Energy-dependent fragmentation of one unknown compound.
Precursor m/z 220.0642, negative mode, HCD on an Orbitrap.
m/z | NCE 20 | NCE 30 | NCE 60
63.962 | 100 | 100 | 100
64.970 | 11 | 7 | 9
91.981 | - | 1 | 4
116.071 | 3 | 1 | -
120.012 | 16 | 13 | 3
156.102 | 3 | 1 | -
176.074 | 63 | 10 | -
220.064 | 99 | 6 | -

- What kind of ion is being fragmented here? [M-H]-
- State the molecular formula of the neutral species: C8H15NO4S
- Annotation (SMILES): CC(C)C(C(=O)O)N1CCCS1(=O)=O
